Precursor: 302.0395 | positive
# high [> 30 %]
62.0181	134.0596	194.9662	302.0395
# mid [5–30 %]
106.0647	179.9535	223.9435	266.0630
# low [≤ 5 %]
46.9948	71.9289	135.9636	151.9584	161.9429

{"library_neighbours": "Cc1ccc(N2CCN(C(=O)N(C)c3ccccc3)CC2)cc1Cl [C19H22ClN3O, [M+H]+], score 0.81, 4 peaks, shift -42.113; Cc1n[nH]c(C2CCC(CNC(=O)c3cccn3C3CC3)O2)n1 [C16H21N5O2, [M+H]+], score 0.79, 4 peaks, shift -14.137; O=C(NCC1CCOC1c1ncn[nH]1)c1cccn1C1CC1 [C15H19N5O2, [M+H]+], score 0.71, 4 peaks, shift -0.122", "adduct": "[M+H]+", "candidate_formulas": "C12H2F3N7 (-0.5 ppm), C16H12ClNOS (-2.0 ppm), C11H6F3N3O4 (+3.9 ppm), C8H11Cl2F2N5O (+4.5 ppm); 26 CHNOPSFCl formulas within 5 ppm", "formula": "C16H12ClNOS", "precursor_ion": "C16H13ClNOS+", "fragments": "266.0630 C16H12NOS+, 194.9662 C9H4ClOS+, 134.0596 C8H8NO+, 106.0647 C7H8N+", "smiles": "CN(C(=O)c1sc2ccccc2c1Cl)c1ccccc1", "name": "3-chloro-N-methyl-N-phenyl-1-benzothiophene-2-carboxamide", "instrument": "Orbitrap ID-X", "collision_energy": "NCE 30%"}
